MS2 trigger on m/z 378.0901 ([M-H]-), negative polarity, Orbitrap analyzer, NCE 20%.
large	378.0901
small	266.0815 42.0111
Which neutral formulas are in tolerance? C22H18ClNO3 (-0.4 ppm), C13H28ClFNO2PS2 (+0.6 ppm), C10H23FN3O7PS (-1.2 ppm), C10H18ClF4N7S (+1.2 ppm), C18H16F3N3OS (+2.0 ppm); 70 CHNOPSFCl formulas within 5 ppm
Determine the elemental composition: C22H18ClNO3
Deduce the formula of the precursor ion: C22H17ClNO3-
IHD? 14
Which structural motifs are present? ester, ketone, benzene ring, aryl chloride
Structure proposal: CCOC(=O)C1=C(C)NC2=C(C(=O)c3ccccc32)C1c1cccc(Cl)c1
